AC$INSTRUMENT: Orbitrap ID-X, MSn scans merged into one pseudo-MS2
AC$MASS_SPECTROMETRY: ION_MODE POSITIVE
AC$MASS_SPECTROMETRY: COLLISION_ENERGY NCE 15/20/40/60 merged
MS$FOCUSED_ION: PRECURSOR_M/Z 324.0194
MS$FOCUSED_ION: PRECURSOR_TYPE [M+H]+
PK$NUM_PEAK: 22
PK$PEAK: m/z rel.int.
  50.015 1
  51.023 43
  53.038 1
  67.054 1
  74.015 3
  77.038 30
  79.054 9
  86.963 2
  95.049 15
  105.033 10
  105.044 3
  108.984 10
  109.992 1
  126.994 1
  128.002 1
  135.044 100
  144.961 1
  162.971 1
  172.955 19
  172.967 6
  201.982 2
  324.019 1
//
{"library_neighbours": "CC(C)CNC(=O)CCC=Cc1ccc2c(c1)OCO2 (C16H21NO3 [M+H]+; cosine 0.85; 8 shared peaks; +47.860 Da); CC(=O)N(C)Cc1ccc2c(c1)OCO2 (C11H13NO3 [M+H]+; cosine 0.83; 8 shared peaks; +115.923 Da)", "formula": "C15H11Cl2NO3", "fragments": "172.955 C7H3Cl2O+; 135.044 C8H7O2+; 77.038 C6H5+", "diagnostic_ions": "135.044 = methylenedioxybenzyl or methoxybenzoyl, 105.033 = benzoyl, 77.038 = phenyl", "groups": "amide; benzene ring; aryl chloride", "smiles": "O=C(NCc1ccc2c(c1)OCO2)c1c(Cl)cccc1Cl", "name": "Alda-1"}
